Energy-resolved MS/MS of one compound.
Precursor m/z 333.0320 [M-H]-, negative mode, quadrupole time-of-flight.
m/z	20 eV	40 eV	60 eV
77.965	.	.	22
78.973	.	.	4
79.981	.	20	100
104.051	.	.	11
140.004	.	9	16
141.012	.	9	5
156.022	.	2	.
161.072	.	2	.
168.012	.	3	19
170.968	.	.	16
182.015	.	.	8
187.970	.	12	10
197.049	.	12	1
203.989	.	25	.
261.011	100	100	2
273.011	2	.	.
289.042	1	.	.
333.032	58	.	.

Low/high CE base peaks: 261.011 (C9H10ClN2O3S-) / 79.981 (H2NO2S-).
Fragments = 261.011 C9H10ClN2O3S-; 203.989 C7H7ClNO2S-; 187.970 C7H5ClO2S-; 170.968 C7H4ClOS-; 168.012 C7H6NO2S-; 79.981 H2NO2S-; 77.965 NO2S-
Formula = C12H15ClN2O5S
Smiles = CNC(=O)c1cc(Cl)c(C)c(S(=O)(=O)NCCC(=O)O)c1
